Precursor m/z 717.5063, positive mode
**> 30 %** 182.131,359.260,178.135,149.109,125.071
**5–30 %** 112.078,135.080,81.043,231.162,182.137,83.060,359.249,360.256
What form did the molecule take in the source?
[2M+H]+
Q: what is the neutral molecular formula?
C19H30N6O
Assign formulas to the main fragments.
231.162 C13H19N4+, 182.131 C9H16N3O+, 178.135 C10H16N3+, 149.109 C9H13N2+, 125.071 C6H9N2O+, 83.060 C4H7N2+, 81.043 C4H5N2+
Q: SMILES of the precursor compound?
CN1CCOC(CNCc2ccnn2C2CCCC2)C1c1cncn1C
Instrument:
Bruker timsTOF Pro 2
CE:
60 eV
CCS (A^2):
264.3
